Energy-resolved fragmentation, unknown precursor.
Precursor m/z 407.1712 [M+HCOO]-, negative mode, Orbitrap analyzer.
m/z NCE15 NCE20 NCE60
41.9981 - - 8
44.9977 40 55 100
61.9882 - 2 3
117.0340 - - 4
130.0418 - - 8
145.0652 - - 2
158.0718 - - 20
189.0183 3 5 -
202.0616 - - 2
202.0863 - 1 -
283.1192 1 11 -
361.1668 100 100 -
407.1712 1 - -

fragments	361.1668 C21H21N4O2-; 283.1192 C15H15N4O2-; 158.0718 C9H8N3-
formula	C21H22N4O2
smiles	C1CC1(CNC(=O)c1cn(C)nc1-c1cccnc1)C(O)c1ccccc1
